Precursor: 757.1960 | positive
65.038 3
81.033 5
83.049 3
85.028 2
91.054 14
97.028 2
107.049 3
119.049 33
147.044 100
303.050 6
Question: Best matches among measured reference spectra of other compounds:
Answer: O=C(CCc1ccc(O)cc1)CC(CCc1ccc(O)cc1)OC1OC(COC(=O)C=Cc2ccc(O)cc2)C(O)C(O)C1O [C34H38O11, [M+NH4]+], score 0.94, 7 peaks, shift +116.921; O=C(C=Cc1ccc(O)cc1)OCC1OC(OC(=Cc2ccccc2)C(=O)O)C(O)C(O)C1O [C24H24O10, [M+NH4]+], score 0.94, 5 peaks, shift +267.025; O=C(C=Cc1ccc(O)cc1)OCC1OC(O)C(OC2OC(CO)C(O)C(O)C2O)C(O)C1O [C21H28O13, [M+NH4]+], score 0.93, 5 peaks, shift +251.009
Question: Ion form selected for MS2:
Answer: [M+H]+
Question: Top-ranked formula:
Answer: C36H36O18
Question: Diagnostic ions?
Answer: 147.044 = coumaroyl acylium, 91.054 = benzyl/tropylium
Question: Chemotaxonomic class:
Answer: Phenylpropanoids and polyketides > Flavonoids
Question: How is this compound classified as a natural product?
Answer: Shikimates and Phenylpropanoids > Flavonoids
Question: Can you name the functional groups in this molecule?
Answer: ester, phenol, alcohol, glycoside, benzene ring
Question: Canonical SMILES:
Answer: C1(O)C(O)C(COC(=O)C=Cc2ccc(O)cc2)OC(OC2C(Oc3c(-c4ccc(O)c(O)c4)oc4cc(O)cc(O)c4c3=O)OC(C)C(O)C2O)C1O
Question: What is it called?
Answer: Quercetin 3-O-[2''-O-(6'''-O-p-coumaroyl)-b-D-glucopyranosyl]-a-L-rhamnopyranoside
Question: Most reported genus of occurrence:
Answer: Ginkgo
Question: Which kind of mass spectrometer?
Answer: Orbitrap ID-X
Question: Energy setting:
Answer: 60% (normalized)
